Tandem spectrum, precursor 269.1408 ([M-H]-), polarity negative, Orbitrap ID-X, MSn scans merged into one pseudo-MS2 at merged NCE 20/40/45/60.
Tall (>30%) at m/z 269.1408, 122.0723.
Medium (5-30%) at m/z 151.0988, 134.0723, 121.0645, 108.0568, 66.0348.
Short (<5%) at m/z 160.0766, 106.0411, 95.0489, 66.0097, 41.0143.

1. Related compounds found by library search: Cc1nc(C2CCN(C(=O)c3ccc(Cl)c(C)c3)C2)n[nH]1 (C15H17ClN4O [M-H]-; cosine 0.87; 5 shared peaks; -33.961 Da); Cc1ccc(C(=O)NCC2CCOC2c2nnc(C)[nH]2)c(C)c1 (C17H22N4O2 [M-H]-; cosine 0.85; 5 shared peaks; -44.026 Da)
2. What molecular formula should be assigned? C15H18N4O
3. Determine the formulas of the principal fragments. 151.0988 C7H11N4-, 122.0723 C6H8N3-, 66.0348 C4H4N-
4. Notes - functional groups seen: amide, benzene ring, pyrrolidine
5. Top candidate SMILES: Cc1nc(C2CCN(C(=O)c3ccccc3C)C2)n[nH]1
6. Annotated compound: 5-methyl-3-[1-(2-methylbenzoyl)pyrrolidin-3-yl]-1H-1,2,4-triazole
